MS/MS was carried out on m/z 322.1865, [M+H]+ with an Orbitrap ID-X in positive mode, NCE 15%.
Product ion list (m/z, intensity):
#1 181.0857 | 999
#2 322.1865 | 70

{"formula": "C15H23N5O3", "precursor_ion": "C15H24N5O3+", "fragments": "181.0857 C10H13O3+", "name": "1-butyl-N-(2,3,4-trimethoxybenzyl)-1H-tetrazol-5-amine", "smiles": "CCCCn1nnnc1NCc1ccc(OC)c(OC)c1OC"}
